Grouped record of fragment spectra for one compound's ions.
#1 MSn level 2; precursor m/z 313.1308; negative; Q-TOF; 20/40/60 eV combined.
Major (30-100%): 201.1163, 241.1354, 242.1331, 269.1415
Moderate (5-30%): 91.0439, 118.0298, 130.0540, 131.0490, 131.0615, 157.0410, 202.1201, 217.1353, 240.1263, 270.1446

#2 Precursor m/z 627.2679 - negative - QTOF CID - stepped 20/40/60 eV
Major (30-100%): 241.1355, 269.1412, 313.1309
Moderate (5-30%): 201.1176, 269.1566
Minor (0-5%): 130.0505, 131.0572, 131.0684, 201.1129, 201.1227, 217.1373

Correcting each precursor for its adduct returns 314.1381 from 313.1308 as [M-H]-; 314.1376 from 627.2679 as [2M-H]-.
What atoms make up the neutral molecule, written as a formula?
C16H18N4O3
Fragment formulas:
from the [2M-H]- precursor, 313.1309 C16H17N4O3-, 269.1412 C15H17N4O-
Propose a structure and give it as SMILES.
CC(CC(=O)Nc1ccc(-n2cc(C(=O)O)nn2)cc1)C1CC1
